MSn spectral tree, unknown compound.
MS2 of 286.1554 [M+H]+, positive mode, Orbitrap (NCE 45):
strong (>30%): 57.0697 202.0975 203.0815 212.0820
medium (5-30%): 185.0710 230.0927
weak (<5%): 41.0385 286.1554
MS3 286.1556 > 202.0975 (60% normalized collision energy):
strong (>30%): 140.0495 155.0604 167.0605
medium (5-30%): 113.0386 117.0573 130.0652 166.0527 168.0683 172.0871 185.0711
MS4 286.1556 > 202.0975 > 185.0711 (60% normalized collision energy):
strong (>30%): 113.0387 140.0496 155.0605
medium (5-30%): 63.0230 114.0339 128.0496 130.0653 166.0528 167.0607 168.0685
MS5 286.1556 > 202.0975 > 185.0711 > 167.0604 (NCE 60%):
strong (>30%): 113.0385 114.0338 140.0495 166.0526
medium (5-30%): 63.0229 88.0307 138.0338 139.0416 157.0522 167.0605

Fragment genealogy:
C16H20N3O2+ -(C5H8O)-> C11H12N3O+ -(H3N)-> C11H9N2O+ -(H2O)-> C11H7N2+
1. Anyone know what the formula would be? C16H19N3O2
2. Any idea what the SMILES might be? CC(C)(C)C(=O)Nc1ccc(-c2cc(CO)ccn2)cn1
3. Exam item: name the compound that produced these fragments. N-[4-(hydroxymethyl)-[2,3'-bipyridin]-6'-yl]-2,2-dimethylpropanamide
